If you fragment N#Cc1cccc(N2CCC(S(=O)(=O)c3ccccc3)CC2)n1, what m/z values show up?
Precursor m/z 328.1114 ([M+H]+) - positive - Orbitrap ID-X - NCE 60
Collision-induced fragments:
strong (>30%): 132.055 [C7H6N3+]
medium (5-30%): 55.054 [C4H7+] 121.039 158.071 [C9H8N3+] 186.102 [C11H12N3+]
weak (<5%): 67.054 [C5H7+] 105.044 [C6H5N2+] 144.055 [C8H6N3+]
